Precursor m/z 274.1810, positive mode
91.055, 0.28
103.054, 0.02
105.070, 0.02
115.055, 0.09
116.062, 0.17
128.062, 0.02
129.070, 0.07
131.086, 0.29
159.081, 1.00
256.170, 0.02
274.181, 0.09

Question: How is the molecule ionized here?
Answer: [M+H]+
Question: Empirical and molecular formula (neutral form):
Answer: C17H23NO2
Question: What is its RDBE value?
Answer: 7
Question: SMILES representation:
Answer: C(NC(=O)c1ccc(C)c2c1CCC2)C(CO)C1CC1
Question: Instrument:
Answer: Bruker timsTOF Pro 2
Question: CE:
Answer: 20/40/60 eV combined
Question: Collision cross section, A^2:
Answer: 168.3
